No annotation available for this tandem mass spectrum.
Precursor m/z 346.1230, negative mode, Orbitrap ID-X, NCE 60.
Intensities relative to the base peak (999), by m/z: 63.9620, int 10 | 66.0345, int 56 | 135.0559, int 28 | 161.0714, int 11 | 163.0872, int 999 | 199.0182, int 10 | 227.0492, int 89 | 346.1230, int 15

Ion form [M-H]-; neutral M computed as 346.1230 + 1.0073 = 347.1303.
5 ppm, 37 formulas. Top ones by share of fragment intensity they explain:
C17H21N3O3S -0.2 ppm, 100%
C15H15F2N7O -1.0 ppm, 99%
C14H22FN3O4S -3.5 ppm, 100%
Tie-break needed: C17H21N3O3S = C14H22FN3O4S on fragment coverage. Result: C17H21N3O3S (-0.2 ppm, RDBE 9).
Assign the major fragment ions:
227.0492 C9H11N2O3S-, loss of C8H9N
163.0872 C9H11N2O-, loss of C8H9NO2S
66.0345 C4H4N-, loss of C13H16N2O3S
Explained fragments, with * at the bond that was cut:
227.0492 *S(=O)(=O)c1cc2n(c1)CCN(CC)C2=O
163.0872 *c1cc2n(c1)CCN(CC)C2=O
It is 2-ETHYL-N-(2-ETHYLPHENYL)-1-OXO-1H,2H,3H,4H-PYRROLO[1,2-A]PYRAZINE-7-SULFONAMIDE, C17H21N3O3S; SMILES string CCc1ccccc1NS(=O)(=O)c1cc2n(c1)CCN(CC)C2=O.
